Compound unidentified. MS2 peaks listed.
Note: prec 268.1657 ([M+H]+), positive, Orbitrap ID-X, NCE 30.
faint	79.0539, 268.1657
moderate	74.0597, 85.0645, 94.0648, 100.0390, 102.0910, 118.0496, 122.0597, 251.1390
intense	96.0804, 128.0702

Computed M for [M+H]+: 268.1657 - 1.0073 = 267.1584
Candidate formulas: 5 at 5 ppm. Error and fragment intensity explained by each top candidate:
C13H21N3O3 +0.5 ppm, 100%
C11H23F2N3S +1.3 ppm, 26%
C10H22FN3O4 -3.8 ppm, 18%
C7H22N7O2P +4.4 ppm, 81%
The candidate C13H21N3O3 wins on explained fragment intensity; error +0.5 ppm, RDBE 5.
Diagnostic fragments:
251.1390 C13H19N2O3+, loss of ammonia (H3N)
128.0702 C6H10NO2+, loss of C7H12N2O
122.0597 C7H8NO+, loss of C6H14N2O2
102.0910 C5H12NO+, loss of C8H10N2O2
100.0390 C4H6NO2+, loss of C9H16N2O
96.0804 C6H10N+, loss of C7H12N2O3
94.0648 C6H8N+, loss of C7H14N2O3
85.0645 C5H9O+, loss of C8H13N3O2
74.0597 C3H8NO+, loss of C10H14N2O2
Give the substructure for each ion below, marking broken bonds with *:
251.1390 *C1CN(C(=O)C(=O)N2CCC(OC)C2)CC12CC2
128.0702 *C(=O)N1CCC(OC)C1
122.0597 *C(=O)N1CC(*)C2(CC2)C1
102.0910 *N1CCC(OC)C1
Taken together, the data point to COC1CCN(C(=O)C(=O)N2CC(N)C3(CC3)C2)C1 (C13H21N3O3).
